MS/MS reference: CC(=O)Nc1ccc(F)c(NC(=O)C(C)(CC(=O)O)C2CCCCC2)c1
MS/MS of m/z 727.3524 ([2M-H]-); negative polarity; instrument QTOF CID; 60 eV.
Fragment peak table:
125.050 3; 151.114 11; 167.062 100; 195.104 20; 363.173 11
